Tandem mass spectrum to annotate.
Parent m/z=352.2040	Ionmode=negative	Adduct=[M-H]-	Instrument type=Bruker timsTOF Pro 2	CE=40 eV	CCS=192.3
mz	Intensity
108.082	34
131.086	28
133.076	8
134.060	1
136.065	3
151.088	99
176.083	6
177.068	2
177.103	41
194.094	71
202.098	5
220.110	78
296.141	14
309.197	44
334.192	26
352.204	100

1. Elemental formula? C21H27N3O2
2. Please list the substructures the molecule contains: amide; benzene ring; pyrrolidine
3. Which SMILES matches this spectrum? CCc1c(C(=O)N2C(C)CC(c3ccccc3)C2C)[nH]c(C)c1C(N)=O
